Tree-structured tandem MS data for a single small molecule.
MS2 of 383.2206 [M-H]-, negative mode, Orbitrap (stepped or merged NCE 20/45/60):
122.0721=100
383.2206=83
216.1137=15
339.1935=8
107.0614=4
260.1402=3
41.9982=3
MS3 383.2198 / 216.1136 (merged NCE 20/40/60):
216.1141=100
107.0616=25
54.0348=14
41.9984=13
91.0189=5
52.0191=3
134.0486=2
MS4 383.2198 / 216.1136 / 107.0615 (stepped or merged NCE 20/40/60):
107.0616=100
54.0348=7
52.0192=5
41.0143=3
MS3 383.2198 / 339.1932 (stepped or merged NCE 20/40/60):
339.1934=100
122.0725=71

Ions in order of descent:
C20H27N6O2-, minus C8H13N3O gives C12H14N3O-, minus C6H7NO gives C6H7N2-
C20H27N6O2-, minus C2H4O gives C18H23N6O-
- What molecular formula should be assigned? C20H28N6O2
- Report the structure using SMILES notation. CC1Cc2c(C(=O)N3CCC(n4nnc5c4CCCC5)CC3)n[nH]c2C(C)O1
